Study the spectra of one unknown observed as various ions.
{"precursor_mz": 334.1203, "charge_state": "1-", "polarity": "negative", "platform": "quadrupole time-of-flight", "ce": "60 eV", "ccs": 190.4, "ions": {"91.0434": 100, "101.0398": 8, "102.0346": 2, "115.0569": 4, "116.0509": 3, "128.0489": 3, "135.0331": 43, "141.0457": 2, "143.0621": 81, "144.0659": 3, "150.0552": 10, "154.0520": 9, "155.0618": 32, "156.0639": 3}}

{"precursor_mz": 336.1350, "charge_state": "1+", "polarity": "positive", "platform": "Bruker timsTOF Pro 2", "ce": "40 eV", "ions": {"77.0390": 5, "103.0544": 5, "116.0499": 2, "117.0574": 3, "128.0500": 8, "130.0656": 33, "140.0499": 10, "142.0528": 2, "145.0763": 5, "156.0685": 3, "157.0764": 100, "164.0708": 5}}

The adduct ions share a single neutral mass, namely 335.1276 from 334.1203 as [M-H]-; 335.1277 from 336.1350 as [M+H]+.
Question: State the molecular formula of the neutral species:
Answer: C19H17N3O3
Question: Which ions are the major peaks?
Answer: from the [M-H]- precursor, 155.0618 C10H7N2-, 150.0552 C8H8NO2-, 143.0621 C9H7N2-, 135.0331 C7H5NO2-, 91.0434 C6H5N-
Question: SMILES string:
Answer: COC(=O)c1ccc(NC(=O)Cn2cc(-c3ccccc3)cn2)cc1
